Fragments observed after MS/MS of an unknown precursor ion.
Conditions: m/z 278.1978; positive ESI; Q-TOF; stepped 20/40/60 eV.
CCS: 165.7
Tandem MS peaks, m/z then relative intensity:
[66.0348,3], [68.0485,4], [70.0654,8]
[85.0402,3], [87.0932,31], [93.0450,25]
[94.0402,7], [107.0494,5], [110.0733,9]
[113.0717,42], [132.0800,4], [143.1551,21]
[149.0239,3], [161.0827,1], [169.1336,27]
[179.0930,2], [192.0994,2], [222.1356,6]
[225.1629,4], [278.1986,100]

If [M+H]+ is correct, the neutral compound is 278.1978 - 1.0073 = 277.1905 Da.
Against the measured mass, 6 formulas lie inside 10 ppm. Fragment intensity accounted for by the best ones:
C14H23N5O +0.9 ppm, 97%
C11H24FN5O2 -3.2 ppm, 74%
C12H28N3O2P -5.0 ppm, 75%
C13H28ClN3O -5.7 ppm, 34%
C13H27NO5 +5.8 ppm, 10%
Second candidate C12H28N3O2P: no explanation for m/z 192.0994. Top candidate C14H23N5O: C9H12N4O+.
Chosen: C14H23N5O. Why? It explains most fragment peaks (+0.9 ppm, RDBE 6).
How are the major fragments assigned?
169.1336 C9H17N2O+, loss of C5H7N3
143.1551 C8H19N2+, loss of C6H5N3O
113.0717 C5H9N2O+, loss of C9H15N3
110.0733 C5H8N3+, loss of C9H16N2O
93.0450 C5H5N2+, loss of C9H19N3O
87.0932 C4H11N2+, loss of C10H13N3O
70.0654 C4H8N+, loss of C10H16N4O; pyrrolinium (proline/pyrrolidine immonium)
In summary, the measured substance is CC(C)(C)N1CCC(NC(=O)NCc2cnccn2)C1, of composition C14H23N5O.
